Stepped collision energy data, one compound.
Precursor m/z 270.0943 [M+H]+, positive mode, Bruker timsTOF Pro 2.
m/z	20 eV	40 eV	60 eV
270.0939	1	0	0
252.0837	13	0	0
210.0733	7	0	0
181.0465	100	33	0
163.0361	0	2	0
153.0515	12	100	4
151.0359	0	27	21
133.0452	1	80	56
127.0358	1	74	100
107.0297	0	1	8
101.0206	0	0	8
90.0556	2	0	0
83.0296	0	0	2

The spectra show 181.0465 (C10H7F2O+) as the strongest signal at low energy, with 127.0358 (C7H5F2+) taking its place at high energy.
fragments	252.0837 C13H12F2NO2+, 181.0465 C10H7F2O+, 153.0515 C9H7F2+, 151.0359 C9H5F2+, 133.0452 C9H6F+, 127.0358 C7H5F2+
formula	C13H13F2NO3
smiles	c1cc(F)c(C2CC2C(=O)NCCC(=O)O)cc1F
